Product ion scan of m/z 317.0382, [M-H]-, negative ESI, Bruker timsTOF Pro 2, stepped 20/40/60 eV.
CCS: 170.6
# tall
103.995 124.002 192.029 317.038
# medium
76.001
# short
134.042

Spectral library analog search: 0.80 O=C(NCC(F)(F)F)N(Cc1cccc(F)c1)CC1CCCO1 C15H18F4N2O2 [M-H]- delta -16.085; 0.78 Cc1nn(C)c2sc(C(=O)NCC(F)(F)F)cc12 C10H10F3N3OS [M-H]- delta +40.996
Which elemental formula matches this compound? C13H10F4N2OS
Which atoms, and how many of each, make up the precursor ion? C13H9F4N2OS-
Give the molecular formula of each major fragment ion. 192.029 C10H7FNS-; 124.002 C3HF3NO-; 103.995 C3F2NO-; 76.001 C2F2N-
Annotated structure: O=C(NCC(F)(F)F)c1cnc(Cc2ccc(F)cc2)s1
